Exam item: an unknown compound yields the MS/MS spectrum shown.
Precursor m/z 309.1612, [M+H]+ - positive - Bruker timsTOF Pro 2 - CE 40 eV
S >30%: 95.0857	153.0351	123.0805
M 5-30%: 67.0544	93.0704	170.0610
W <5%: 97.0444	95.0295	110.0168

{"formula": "C16H21FN2O3", "smiles": "COc1ccc(C(=O)NC2CCCCCC2C(N)=O)c(F)c1"}
